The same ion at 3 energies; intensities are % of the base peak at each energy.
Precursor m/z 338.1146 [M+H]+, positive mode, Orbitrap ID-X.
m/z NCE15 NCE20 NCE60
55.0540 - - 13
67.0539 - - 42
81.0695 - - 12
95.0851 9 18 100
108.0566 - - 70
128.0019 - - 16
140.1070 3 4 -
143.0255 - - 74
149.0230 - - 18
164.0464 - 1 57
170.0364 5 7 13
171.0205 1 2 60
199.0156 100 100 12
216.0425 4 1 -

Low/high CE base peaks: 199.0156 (C9H8ClO3+) / 95.0851 (C7H11+).
Question: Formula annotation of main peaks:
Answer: 199.0156 C9H8ClO3+, 171.0205 C8H8ClO2+, 170.0364 C8H9ClNO+, 149.0230 C8H5O3+, 143.0255 C7H8ClO+, 128.0019 C6H5ClO+, 95.0851 C7H11+, 81.0695 C6H9+
Question: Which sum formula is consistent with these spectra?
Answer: C17H20ClNO4
Question: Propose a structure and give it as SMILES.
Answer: COc1ccc(C(NC(=O)CC2=CCCCC2)C(=O)O)cc1Cl
